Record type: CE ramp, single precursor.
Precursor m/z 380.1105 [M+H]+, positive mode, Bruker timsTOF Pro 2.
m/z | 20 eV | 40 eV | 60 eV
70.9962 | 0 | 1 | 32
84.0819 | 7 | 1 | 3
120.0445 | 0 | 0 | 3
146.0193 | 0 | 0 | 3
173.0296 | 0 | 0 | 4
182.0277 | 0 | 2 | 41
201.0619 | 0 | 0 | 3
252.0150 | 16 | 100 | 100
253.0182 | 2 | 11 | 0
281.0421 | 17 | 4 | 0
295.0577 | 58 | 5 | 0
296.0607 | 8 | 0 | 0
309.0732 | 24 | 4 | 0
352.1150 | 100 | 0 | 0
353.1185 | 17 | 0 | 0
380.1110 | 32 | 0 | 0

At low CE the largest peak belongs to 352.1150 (C16H22N3O2S2+); by high CE, 252.0150 (C11H10NO2S2+) is largest.
Question: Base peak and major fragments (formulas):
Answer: 352.1150 C16H22N3O2S2+, 309.0732 C14H17N2O2S2+, 295.0577 C13H15N2O2S2+, 281.0421 C12H13N2O2S2+, 252.0150 C11H10NO2S2+
Question: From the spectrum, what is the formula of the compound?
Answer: C17H21N3O3S2
Question: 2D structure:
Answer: CC1C(=O)NCCCN1Cc1csc(-c2ccc(S(C)(=O)=O)cc2)n1
